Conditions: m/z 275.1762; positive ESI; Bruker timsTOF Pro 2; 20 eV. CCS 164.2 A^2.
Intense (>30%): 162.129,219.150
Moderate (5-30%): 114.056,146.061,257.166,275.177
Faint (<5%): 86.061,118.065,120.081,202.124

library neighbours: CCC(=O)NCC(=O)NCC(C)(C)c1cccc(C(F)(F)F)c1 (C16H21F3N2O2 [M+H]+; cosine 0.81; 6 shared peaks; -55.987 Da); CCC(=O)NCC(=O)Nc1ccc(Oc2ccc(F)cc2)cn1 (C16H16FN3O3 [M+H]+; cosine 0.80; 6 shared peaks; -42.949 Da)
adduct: [M+H]+
formula: C16H22N2O2
neutral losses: H2O (water) to 257.166
smiles: CCC(=O)NCC(=O)N1CCCC(C)c2ccccc21
